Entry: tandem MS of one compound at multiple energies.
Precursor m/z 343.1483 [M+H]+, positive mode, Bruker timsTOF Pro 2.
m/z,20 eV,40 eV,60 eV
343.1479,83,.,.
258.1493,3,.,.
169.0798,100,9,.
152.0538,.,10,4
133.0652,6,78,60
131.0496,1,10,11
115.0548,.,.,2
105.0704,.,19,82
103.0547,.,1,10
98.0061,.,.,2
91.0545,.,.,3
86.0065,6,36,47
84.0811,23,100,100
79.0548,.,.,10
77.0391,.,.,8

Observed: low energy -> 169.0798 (C8H13N2S+) base peak; high energy -> 84.0811 (C5H10N+) base peak.
Peak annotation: 169.0798 C8H13N2S+, 133.0652 C9H9O+, 131.0496 C9H7O+, 105.0704 C8H9+, 103.0547 C8H7+, 86.0065 C3H4NS+, 84.0811 C5H10N+. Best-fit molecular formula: C19H22N2O2S. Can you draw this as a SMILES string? O=C(CC1CCOc2ccccc21)N1CCCCC1c1nccs1.
